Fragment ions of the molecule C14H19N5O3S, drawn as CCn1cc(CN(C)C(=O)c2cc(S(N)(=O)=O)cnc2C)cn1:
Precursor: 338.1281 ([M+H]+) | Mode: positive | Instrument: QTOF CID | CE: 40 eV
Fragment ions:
(81.0455 30.2) (109.0766 100.0) (118.0655 6.2) (120.0808 3.6) (138.1038 8.0) (145.0763 8.4) (161.0718 5.3) (171.0228 7.3) (186.0679 3.4) (199.0169 38.7) (201.0330 12.4) (214.0985 5.4)
CCS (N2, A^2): 173.6
